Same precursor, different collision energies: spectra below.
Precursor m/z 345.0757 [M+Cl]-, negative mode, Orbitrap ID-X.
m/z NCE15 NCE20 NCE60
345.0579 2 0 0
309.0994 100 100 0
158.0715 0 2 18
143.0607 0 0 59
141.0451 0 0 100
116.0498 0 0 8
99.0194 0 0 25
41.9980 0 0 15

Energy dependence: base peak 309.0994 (C16H13N4O3-) at low CE -> 141.0451 (C9H5N2-) at high CE.
{"fragments": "309.0994 C16H13N4O3-; 158.0715 C9H8N3-; 143.0607 C9H7N2-; 141.0451 C9H5N2-; 99.0194 C3H3N2O2-; 41.9980 CNO-", "formula": "C16H14N4O3", "smiles": "O=C(CNC(=O)c1ccco1)NN=Cc1c[nH]c2ccccc12"}
